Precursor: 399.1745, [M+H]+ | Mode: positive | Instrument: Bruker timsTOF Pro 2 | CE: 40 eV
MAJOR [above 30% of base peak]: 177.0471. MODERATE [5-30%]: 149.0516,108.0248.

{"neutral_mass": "398.1667", "formula": "C20H20F2N6O", "fragments": "177.0471 C9H6FN2O+, 108.0248 C6H3FN+", "smiles": "Cc1nnnn1-c1ccc(C(=O)N2CCCN(c3ccccc3F)CC2)c(F)c1", "name": "1-[2-fluoro-4-(5-methyl-1H-1,2,3,4-tetrazol-1-yl)benzoyl]-4-(2-fluorophenyl)-1,4-diazepane"}
